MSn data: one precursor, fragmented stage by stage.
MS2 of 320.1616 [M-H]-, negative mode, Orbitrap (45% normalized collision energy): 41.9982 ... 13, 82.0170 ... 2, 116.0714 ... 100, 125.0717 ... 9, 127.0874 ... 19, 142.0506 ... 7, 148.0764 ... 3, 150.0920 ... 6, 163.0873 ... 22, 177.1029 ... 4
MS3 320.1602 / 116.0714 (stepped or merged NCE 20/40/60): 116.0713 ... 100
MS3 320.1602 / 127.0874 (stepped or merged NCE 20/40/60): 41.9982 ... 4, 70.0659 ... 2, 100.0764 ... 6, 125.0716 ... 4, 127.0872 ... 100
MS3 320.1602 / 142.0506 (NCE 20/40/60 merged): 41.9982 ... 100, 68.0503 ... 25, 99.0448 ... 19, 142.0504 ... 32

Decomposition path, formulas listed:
C16H22N3O4-, minus C11H12N2O2 gives C5H10NO2-
C16H22N3O4-, minus C10H14N2O gives C6H8NO3-
1. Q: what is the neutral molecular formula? C16H23N3O4
2. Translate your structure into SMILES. CC(C)C(NC(=O)Cn1nc2c(cc1=O)CCCCC2)C(=O)O
